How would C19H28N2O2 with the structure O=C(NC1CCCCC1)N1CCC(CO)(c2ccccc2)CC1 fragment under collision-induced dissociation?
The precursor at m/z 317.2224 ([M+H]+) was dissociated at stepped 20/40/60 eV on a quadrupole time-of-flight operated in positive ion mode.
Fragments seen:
- 192.1390 / 100
- 317.2229 / 48
- 174.1283 / 46
- 132.0816 / 19
- 91.0551 / 14
- 145.1020 / 14
- 117.0677 / 12
- 105.0709 / 9
- 130.0717 / 8
- 129.0706 / 7
- 82.0660 / 6
- 115.0548 / 5
Collision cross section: 182.4
